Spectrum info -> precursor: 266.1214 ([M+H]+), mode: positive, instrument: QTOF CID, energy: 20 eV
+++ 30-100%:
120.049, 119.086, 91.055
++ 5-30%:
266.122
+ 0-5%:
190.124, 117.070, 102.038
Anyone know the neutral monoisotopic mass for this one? 265.1136
Which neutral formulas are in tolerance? C14H19NO2S (+1.8 ppm), C9H14F3N5O (-3.5 ppm), C11H18ClF2N3 (-6.1 ppm); 11 CHNOPSFCl formulas within 10 ppm
Give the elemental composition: C14H19NO2S
Annotated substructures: amide, benzene ring
Output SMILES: CCC(C(=O)N1CCS(=O)CC1)c1ccccc1
